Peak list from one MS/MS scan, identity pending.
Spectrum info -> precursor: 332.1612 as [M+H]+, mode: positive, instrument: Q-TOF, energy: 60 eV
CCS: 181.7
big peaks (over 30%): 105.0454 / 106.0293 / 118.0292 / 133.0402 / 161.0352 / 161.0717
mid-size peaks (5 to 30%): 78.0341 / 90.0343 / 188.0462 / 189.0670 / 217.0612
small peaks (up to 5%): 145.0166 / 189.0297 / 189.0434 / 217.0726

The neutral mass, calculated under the [M+H]+ assumption, is 332.1612 - 1.0073 = 331.1539 Da.
The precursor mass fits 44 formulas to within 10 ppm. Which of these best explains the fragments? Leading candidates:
C17H21N3O4 +2.2 ppm, 99%
C15H23F2N3OS +2.8 ppm, 79%
C11H22N7O3P +5.3 ppm, 81%
C10H18FN9O3 +6.8 ppm, 80%
We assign C17H21N3O4, which fits the MS/MS peaks best (+2.2 ppm; RDBE = 9).
Reading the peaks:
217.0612 C11H9N2O3+, loss of C6H13NO
189.0670 C10H9N2O2+, loss of C7H13NO2
161.0717 C9H9N2O+, loss of C8H13NO3
161.0352 C8H5N2O2+, loss of C9H17NO2
133.0402 C7H5N2O+, loss of C10H17NO3
106.0293 C6H4NO+, loss of C11H18N2O3
78.0341 C5H4N+, loss of C12H18N2O4
Which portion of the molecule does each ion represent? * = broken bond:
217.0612 *C(=O)c1ccc2c(=O)n(CC)c(=O)[nH]c2c1
189.0670 *c1ccc2c(=O)n(CC)c(=O)[nH]c2c1
161.0352 *c1ccc2c(=O)n(*)c(=O)[nH]c2c1
Solution: 3-ethyl-7-(3-ethylmorpholine-4-carbonyl)-1,2,3,4-tetrahydroquinazoline-2,4-dione (C17H21N3O4), SMILES CCC1COCCN1C(=O)c1ccc2c(=O)n(CC)c(=O)[nH]c2c1.
